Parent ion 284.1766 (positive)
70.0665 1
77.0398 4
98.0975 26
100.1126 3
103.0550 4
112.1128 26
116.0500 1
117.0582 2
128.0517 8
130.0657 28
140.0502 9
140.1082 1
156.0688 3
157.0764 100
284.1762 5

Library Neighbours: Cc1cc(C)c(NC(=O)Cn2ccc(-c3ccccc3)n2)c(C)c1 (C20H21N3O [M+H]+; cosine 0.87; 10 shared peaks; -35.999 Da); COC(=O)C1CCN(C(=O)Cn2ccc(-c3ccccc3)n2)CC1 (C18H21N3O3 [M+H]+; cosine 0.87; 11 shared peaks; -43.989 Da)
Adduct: [M+H]+
Formula: C17H21N3O
Precursor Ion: C17H22N3O+
Diagnostic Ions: 77.0398 = phenyl
Rdbe: 9
Smiles: O=C(Cn1ccc(-c2ccccc2)n1)N1CCC(C)CC1
Name: 1-(4-methylpiperidin-1-yl)-2-(3-phenyl-1H-pyrazol-1-yl)ethan-1-one
Instrument: Bruker timsTOF Pro 2
Collision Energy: 40 eV
